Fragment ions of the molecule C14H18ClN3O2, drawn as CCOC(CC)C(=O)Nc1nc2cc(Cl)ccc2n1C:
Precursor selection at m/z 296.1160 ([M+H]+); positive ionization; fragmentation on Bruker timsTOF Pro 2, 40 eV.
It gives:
SMALL PEAKS (below 5%): [180.036, 181.042, 167.028, 192.033 [C9H7ClN3+], 207.057]
MID-SIZE PEAKS (5-30%): [182.049 [C8H9ClN3+], 173.060, 193.005, 166.030]
BIG PEAKS (above 30% of base peak): [208.028 [C9H7ClN3O+], 222.080 [C11H13ClN3+]]
CCS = 169.1
